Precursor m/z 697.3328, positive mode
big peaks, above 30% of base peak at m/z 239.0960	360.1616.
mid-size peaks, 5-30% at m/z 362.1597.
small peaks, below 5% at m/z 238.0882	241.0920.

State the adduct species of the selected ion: [2M+Na]+
Mass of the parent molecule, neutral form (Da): 337.1712
Suggest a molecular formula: C18H27NO3S
What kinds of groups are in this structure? amide, methoxy, benzene ring, long alkyl chain
Structure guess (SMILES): COc1cccc(CS(=O)CC(=O)NC2CCCCCCC2)c1
MS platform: Bruker timsTOF Pro 2
Collision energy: 40 eV
CCS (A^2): 272.9
